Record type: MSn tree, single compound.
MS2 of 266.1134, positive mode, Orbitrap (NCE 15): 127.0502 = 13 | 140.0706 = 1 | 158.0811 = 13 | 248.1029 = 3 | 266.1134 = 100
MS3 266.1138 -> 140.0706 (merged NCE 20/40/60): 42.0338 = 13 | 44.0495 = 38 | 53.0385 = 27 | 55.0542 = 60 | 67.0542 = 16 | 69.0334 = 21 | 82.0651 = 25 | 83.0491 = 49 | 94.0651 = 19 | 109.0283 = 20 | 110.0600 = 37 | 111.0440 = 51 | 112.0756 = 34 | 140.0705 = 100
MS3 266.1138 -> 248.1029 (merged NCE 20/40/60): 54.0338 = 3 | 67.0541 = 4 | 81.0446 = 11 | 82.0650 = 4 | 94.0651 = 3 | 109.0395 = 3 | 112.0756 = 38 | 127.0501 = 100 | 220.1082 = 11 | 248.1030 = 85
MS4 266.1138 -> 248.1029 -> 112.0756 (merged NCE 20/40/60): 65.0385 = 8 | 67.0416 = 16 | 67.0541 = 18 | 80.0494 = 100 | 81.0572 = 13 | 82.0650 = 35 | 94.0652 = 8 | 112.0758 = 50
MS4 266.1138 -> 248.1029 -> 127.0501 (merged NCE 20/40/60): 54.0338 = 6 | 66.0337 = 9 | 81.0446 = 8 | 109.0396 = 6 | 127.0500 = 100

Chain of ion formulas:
C12H16N3O4+ -(C5H6N2O2)-> C7H10NO2+
C12H16N3O4+ -(H2O)-> C12H14N3O3+ -(C6H4N2O2)-> C6H10NO+
Adduct: [M+H]+
Formula: C12H15N3O4
Smiles: Cc1nc(C(=O)N2CC3COCC3(C(=O)O)C2)c[nH]1
